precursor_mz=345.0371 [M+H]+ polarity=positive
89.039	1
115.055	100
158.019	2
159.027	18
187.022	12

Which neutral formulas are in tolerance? C12H9FN2O9 (+1.8 ppm), C16H12N2O3S2 (+2.6 ppm), C17H5FN6S (+5.2 ppm); 139 CHNOPSFCl formulas within 10 ppm
Empirical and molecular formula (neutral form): C16H12N2O3S2
Which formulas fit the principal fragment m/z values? 187.022 C11H7OS+; 159.027 C10H7S+
Inferred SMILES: O=C(O)c1csc(CNC(=O)c2sccc2-c2ccccc2)n1
Identified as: 2-{[(3-phenylthiophen-2-yl)formamido]methyl}-1,3-thiazole-4-carboxylic acid
Which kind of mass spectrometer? Bruker timsTOF Pro 2
Energy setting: 60 eV
Collision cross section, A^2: 177.5
